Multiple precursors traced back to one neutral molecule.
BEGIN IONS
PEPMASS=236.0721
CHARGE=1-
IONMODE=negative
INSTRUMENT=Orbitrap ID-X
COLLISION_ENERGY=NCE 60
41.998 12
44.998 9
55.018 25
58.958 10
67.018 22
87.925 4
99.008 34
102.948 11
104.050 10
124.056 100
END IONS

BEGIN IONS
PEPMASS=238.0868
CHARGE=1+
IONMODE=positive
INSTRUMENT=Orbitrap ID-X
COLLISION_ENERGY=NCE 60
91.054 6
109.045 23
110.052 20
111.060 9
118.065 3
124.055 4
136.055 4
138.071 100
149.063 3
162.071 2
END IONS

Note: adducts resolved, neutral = 237.0794 from 236.0721 as [M-H]-, 237.0795 from 238.0868 as [M+H]+.
Question: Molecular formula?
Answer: C12H12FNO3
Question: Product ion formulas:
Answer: from the [M+H]+ precursor, 138.071 C8H9FN+, 111.060 C7H8F+, 110.052 C7H7F+, 109.045 C7H6F+, 91.054 C7H7+
Question: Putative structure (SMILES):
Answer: Cc1ccc(N2CC(C(=O)O)CC2=O)cc1F
Question: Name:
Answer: 1-(3-fluoro-4-methylphenyl)-5-oxopyrrolidine-3-carboxylic acid
